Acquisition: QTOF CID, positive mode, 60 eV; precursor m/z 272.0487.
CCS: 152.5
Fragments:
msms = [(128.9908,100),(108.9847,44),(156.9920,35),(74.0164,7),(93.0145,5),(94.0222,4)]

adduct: [M+H]+
formula: C12H11ClFNO3
smiles: O=C(O)C1CCCN1C(=O)c1cccc(F)c1Cl
name: (2R)-1-(2-chloro-3-fluorobenzoyl)pyrrolidine-2-carboxylic acid
